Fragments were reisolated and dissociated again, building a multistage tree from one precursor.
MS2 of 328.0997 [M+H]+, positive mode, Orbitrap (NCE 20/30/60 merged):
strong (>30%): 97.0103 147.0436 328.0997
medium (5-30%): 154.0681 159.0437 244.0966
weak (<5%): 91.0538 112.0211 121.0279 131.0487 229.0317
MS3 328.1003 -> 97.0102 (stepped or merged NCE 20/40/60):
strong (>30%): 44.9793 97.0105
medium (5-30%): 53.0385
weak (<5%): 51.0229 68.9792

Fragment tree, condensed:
C18H18NO3S+ -(C13H13NO3)-> C5H5S+
1. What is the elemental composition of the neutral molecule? C18H17NO3S
2. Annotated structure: C(CC)N(Cc1ccsc1)C(=O)c1cc(=O)c2ccccc2o1
